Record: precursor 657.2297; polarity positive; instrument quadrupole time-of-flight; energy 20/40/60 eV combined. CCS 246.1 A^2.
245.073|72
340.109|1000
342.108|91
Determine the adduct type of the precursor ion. [2M+Na]+. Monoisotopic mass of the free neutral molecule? 317.1198. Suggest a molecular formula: C16H19N3O2S. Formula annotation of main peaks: 340.109 C16H19N3NaO2S+, 245.073 C11H14N2NaOS+. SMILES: C1CCN(C(=O)CCn2ccccc2=O)CC1c1nccs1.
